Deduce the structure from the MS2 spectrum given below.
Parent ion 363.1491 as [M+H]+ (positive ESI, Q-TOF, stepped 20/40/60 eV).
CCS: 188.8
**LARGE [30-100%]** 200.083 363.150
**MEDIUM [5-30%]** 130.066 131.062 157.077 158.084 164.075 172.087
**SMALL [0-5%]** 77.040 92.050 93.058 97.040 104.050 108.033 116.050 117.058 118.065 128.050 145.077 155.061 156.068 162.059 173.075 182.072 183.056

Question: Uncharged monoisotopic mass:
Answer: 362.1413
Question: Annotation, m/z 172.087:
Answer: C10H10N3+
Question: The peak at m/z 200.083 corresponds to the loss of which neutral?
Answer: C6H13NO2S
Question: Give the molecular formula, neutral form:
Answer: C17H22N4O3S
Question: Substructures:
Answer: urea; benzene ring; pyrazole
Question: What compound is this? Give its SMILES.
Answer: Cc1nn(-c2ccccc2)cc1NC(=O)N(CCS(C)(=O)=O)C1CC1
